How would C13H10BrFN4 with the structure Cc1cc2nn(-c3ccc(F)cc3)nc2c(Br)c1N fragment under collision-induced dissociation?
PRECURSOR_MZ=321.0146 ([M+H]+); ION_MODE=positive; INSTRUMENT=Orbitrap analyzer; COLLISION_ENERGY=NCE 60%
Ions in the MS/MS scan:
[83.0289,0.163], [109.0318,0.373], [110.0396,0.478], [186.0713,0.144], [199.0663,0.171], [213.0820,1.000], [241.0882,0.183] "C13H10FN4+", [242.0959,0.336] "C13H11FN4+"
